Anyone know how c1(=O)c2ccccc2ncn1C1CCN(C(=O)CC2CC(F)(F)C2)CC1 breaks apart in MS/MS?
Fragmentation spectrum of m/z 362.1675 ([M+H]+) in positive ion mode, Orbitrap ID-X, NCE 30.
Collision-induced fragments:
m/z: 56.0492, RelativeIntensity: 2.4; m/z: 82.0648, RelativeIntensity: 2.9; m/z: 84.0804, RelativeIntensity: 62.1; m/z: 110.0597, RelativeIntensity: 10.1; m/z: 147.0550, RelativeIntensity: 100.0; m/z: 196.1131, RelativeIntensity: 32.8; m/z: 216.1195, RelativeIntensity: 11.9; m/z: 362.1677, RelativeIntensity: 2.6
